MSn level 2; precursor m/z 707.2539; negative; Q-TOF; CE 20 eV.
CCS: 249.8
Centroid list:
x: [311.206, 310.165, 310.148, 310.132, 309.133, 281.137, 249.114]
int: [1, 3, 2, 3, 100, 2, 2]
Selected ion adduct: [2M-H]-. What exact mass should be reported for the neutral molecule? 354.1304. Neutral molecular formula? C16H17F3N4O2. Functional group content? carboxylic acid, tertiary amine, benzene ring, piperidine, trifluoromethyl. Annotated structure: O=C(O)C(c1ccccc1C(F)(F)F)N1CCCC(n2ccnn2)C1.
